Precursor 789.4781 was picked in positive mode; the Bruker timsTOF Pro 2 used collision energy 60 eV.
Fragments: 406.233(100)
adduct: [2M+Na]+
neutral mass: 383.2434
formula: C20H29N7O
fragments: 406.233 C20H29N7NaO+
